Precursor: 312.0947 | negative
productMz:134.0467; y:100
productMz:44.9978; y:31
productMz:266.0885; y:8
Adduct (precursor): [M+HCOO]-
Candidate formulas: C8H15F2N5OS (-0.2 ppm), C10H13N5O4 (-1.0 ppm), C10H19ClFN3S (-2.7 ppm), C12H20Cl2FN (+3.0 ppm); 8 CHNOPSFCl formulas within 5 ppm
Elemental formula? C10H13N5O4
Any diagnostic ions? 134.0467 = deprotonated adenine
Calculate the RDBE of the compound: 7
Identify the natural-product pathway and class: Carbohydrates; Nucleosides; Purine nucleos(t)ides
What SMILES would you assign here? Nc1ncnc2c1ncn2C1OC(CO)C(O)C1O
MS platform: Orbitrap ID-X
CE: NCE 20%
